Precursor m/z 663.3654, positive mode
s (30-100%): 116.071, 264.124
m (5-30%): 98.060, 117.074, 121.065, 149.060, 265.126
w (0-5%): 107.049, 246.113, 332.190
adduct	[2M+H]+
formula	C19H25NO4
fragments	264.124 C14H18NO4+; 149.060 C9H9O2+; 116.071 C5H10NO2+
groups	carboxylic acid, amide, benzene ring, pyrrolidine
smiles	O=C(O)C1CCN(C(=O)CCc2cccc(OC3CCCC3)c2)C1
instrument	Bruker timsTOF Pro 2
collision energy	60 eV
ccs	260.2
